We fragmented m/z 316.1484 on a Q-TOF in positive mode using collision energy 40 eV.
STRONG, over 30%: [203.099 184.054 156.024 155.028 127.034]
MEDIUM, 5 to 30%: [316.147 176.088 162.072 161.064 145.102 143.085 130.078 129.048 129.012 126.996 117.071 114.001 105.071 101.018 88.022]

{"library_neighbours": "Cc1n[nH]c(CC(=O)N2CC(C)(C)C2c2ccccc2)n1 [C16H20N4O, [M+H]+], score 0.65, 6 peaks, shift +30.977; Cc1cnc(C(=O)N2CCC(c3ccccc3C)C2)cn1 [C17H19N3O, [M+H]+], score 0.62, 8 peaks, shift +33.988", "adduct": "[M+H]+", "neutral_mass": "315.1405", "formula": "C17H21N3OS", "rdbe": "9", "smiles": "N(CC)c1ncc(C(=O)N2CC(Cc3ccccc3C)C2)s1"}
